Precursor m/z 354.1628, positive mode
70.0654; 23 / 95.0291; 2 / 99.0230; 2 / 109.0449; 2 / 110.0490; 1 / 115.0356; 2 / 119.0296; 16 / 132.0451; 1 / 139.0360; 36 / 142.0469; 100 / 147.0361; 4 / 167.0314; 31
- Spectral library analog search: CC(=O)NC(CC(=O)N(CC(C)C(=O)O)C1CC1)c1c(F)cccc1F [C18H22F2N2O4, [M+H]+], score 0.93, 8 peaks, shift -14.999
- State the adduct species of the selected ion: [M+H]+
- Give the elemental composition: C17H21F2N3O3
- Fragment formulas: 167.0314 C9H5F2O+, 142.0469 C7H6F2N+, 139.0360 C8H5F2+, 119.0296 C8H4F+, 70.0654 C4H8N+
- List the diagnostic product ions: 109.0449 = fluorobenzyl; 70.0654 = pyrrolinium (proline/pyrrolidine immonium)
- Please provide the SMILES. C(=O)(CC(NC(C)=O)c1c(F)cccc1F)N1CCCC1C(=O)NC
- Instrument: Bruker timsTOF Pro 2
- CE: 60 eV
- CCS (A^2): 179.2
